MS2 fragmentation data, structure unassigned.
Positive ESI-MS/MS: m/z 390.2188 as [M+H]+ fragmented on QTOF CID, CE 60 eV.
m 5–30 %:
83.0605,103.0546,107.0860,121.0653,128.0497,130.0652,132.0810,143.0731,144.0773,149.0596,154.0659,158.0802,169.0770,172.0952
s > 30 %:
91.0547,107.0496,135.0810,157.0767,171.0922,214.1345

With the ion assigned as [M+H]+, the free molecule has mass 390.2188 - 1.0073 = 389.2115.
Accurate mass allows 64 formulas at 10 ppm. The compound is C24H27N3O2 (+3.1 ppm, 13 rings plus double bonds).
Formulas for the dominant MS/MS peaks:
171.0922 C11H11N2+, loss of C13H17NO2
157.0767 C10H9N2+, loss of C14H19NO2
135.0810 C9H11O+, loss of C15H17N3O
107.0496 C7H7O+, loss of C17H21N3O
91.0547 C7H7+, loss of C17H21N3O2; benzyl/tropylium
Substructures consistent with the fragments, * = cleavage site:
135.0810 *Cc1ccccc1OCC
91.0547 *Cc1ccccc1*
Final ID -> CCOc1ccccc1CCC(=O)N1CCN(c2cncc3ccccc23)CC1 | C24H27N3O2
